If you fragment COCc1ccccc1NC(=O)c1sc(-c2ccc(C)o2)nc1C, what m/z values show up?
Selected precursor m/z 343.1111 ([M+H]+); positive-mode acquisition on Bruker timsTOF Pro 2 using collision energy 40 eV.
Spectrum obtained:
132.045 (100), 311.085 (76), 269.075 (45), 206.027 (44), 125.006 (43), 178.033 (30), 106.065 (21), 192.048 (15), 268.067 (13), 137.030 (13), 108.045 (11), 180.043 (9), 283.090 (9), 313.084 (8), 143.073 (6), 166.033 (6)
CCS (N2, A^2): 183.0
